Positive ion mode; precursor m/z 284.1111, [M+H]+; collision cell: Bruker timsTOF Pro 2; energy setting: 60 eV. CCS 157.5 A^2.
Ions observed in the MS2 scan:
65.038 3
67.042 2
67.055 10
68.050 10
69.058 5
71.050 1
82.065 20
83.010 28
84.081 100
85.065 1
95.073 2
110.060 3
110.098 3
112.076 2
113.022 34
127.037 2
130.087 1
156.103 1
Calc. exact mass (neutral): 283.1031
What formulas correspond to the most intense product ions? 113.022 C3H4F3O+, 110.098 C7H12N+, 84.081 C5H10N+, 83.010 C2H2F3+, 82.065 C5H8N+, 69.058 C4H7N+, 68.050 C4H6N+, 67.055 C5H7+
Loss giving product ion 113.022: C8H13NO3
Formula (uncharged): C11H16F3NO4
Double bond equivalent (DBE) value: 3
Proposed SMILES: CC1(C(=O)O)CCN(C(=O)CCOCC(F)(F)F)C1
Name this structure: 3-methyl-1-[3-(2,2,2-trifluoroethoxy)propanoyl]pyrrolidine-3-carboxylic acid
